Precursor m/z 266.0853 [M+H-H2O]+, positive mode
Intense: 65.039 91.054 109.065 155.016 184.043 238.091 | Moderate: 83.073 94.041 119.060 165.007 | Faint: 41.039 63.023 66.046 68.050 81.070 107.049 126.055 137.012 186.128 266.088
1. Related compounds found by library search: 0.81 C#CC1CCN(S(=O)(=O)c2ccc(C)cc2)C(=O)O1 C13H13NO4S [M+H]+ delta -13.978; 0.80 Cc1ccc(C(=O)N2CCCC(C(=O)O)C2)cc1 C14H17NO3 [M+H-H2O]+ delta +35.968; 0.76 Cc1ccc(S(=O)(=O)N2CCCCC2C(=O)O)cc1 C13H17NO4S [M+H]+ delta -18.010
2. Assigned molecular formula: C13H17NO4S
3. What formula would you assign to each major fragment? 155.016 C7H7O2S+, 91.054 C7H7+, 65.039 C5H5+
4. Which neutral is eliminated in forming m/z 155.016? C6H9NO
5. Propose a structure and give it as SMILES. Cc1ccc(S(=O)(=O)N2CCCC(C(=O)O)C2)cc1
6. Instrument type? Orbitrap ID-X, MSn scans merged into one pseudo-MS2
7. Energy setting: stepped or merged NCE 20/30/40/60
